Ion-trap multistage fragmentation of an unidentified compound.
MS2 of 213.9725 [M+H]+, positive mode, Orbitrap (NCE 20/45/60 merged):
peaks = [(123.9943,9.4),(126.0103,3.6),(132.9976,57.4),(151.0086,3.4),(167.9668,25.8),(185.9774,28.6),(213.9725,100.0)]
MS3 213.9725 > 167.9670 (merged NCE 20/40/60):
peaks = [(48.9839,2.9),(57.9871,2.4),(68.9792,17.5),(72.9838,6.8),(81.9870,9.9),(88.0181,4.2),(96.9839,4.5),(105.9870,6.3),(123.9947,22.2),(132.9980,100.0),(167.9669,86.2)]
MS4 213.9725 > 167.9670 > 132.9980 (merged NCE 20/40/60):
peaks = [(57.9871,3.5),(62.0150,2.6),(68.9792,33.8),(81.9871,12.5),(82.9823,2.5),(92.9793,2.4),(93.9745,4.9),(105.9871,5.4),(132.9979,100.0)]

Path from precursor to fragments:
C8H5ClNO2S+ -(CH2O2)-> C7H3ClNS+ -(Cl)-> C7H3NS+
Give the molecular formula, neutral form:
C8H4ClNO2S
In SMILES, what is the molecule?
O=C(O)c1nc2cc(Cl)ccc2s1
